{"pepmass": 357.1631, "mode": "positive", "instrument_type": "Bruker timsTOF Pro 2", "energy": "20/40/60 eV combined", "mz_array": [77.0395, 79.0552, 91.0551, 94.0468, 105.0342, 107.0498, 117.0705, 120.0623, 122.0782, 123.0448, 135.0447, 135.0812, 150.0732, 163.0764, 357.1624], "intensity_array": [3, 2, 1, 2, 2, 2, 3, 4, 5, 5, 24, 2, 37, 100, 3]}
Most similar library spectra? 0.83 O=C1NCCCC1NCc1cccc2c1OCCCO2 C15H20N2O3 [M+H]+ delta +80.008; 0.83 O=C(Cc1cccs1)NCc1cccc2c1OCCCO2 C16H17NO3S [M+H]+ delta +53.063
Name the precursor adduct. [M+H]+
Molecular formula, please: C17H22F2N2O4
Peak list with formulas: 150.0732 C6H10F2NO+; 122.0782 C5H10F2N+; 120.0623 C5H8F2N+
Name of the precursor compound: 4-(2,2-difluoroethyl)-N-[(3,4-dihydro-2H-1,5-benzodioxepin-7-yl)methyl]morpholine-3-carboxamide
What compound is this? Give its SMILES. O=C(NCc1ccc2c(c1)OCCCO2)C1COCCN1CC(F)F
